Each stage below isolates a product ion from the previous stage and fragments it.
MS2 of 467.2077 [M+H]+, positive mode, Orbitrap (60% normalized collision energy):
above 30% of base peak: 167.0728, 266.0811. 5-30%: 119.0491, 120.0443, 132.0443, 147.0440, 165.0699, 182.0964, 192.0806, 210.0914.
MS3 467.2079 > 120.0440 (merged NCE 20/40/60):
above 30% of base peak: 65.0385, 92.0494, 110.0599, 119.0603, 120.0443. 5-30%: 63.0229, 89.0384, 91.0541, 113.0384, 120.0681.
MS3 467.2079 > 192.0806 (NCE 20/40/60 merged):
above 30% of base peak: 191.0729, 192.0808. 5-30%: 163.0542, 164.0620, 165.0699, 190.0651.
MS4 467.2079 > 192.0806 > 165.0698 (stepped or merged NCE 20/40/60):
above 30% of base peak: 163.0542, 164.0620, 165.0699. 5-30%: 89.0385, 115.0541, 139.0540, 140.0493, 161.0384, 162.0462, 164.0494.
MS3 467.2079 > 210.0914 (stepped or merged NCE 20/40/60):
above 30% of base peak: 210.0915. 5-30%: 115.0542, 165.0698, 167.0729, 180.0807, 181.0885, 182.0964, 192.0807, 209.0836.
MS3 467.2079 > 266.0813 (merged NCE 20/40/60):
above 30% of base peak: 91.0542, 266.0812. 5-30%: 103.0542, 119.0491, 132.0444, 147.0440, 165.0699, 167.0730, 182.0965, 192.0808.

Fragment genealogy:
C28H27N4O3+ -(C21H21N3O2)-> C7H6NO+
C28H27N4O3+ -(C14H17N3O3)-> C14H10N+ -(CHN)-> C13H9+
C28H27N4O3+ -(C14H15N3O2)-> C14H12NO+
C28H27N4O3+ -(C12H15N3)-> C16H12NO3+
1. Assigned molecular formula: C28H26N4O3
2. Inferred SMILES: O=C(Nc1cccc(C(=O)N2CCC(c3c[nH]c4ncccc34)CC2)c1)C1Cc2ccccc2O1
